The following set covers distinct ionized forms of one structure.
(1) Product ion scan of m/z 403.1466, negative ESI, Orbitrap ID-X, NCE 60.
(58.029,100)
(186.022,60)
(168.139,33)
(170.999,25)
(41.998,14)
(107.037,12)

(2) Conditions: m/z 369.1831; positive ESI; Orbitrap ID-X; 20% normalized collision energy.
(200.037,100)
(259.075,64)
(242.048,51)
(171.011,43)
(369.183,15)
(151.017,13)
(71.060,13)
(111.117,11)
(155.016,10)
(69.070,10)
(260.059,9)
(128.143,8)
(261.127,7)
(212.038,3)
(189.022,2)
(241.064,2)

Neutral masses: 368.1772 from 403.1466 as [M+Cl]-, 368.1758 from 369.1831 as [M+H]+.
1. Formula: C18H28N2O4S
2. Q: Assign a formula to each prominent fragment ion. from the [M+H]+ precursor, 259.075 C10H15N2O4S+, 242.048 C10H12NO4S+, 200.037 C8H10NO3S+, 171.011 C7H7O3S+, 151.017 C3H7N2O3S+
3. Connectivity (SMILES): COc1ccc(S(=O)(=O)NCCC(=O)NC2CCCCCCC2)cc1
